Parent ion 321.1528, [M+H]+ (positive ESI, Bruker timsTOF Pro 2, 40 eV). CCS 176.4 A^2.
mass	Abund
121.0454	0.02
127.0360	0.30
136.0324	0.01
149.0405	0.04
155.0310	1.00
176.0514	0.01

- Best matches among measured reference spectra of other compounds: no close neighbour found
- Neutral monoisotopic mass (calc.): 320.1449
- Possible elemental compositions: C15H25FO4S (-0.7 ppm), C16H18F2N4O (+2.0 ppm), C8H22F2N6O3S (+4.1 ppm), C12H25N4O2PS (+6.1 ppm), C9H15F3N10 (+6.9 ppm); 36 CHNOPSFCl formulas within 10 ppm
- what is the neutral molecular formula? C16H18F2N4O
- Determine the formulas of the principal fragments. 155.0310 C8H5F2O+, 149.0405 C9H6FO+, 127.0360 C7H5F2+
- Write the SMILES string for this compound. FC(F)c1cccc(C(=O)N2CCCC(Cn3ccnn3)C2)c1
- Can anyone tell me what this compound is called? 1-[3-(difluoromethyl)benzoyl]-3-[(1H-1,2,3-triazol-1-yl)methyl]piperidine
